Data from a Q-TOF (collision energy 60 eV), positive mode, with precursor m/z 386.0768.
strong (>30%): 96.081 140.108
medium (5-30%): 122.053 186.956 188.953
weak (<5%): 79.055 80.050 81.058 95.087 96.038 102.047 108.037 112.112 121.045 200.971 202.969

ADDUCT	[M+H]+
FRAGMENTS	200.971 C8H7BrF+; 186.956 C7H5BrF+; 140.108 C8H14NO+; 122.053 C8H7F+; 112.112 C7H14N+; 96.081 C6H10N+
FORMULA	C17H21BrFNO3
SMILES	O=C(O)CCC1CCCN(C(=O)CCc2ccc(Br)cc2F)C1
